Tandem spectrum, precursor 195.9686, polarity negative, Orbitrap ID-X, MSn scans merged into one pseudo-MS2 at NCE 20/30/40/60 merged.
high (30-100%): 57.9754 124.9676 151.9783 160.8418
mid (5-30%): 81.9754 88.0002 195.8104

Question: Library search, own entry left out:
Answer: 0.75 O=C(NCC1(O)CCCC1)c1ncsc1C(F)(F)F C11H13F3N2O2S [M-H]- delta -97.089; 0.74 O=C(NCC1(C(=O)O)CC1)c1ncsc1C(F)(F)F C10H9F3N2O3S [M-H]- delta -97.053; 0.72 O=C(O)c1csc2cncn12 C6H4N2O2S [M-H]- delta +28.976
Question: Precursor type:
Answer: [M-H]-
Question: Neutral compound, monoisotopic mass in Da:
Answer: 196.9758
Question: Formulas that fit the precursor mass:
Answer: C4H5Cl2N3O2 (0.0 ppm), C5H2F3NO2S (+0.2 ppm)
Question: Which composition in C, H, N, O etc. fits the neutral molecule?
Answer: C5H2F3NO2S
Question: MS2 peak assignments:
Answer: 151.9783 C4HF3NS-; 81.9754 C3NS-
Question: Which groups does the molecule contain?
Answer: carboxylic acid; thiazole; trifluoromethyl
Question: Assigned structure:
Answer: c1(C(F)(F)F)scnc1C(=O)O
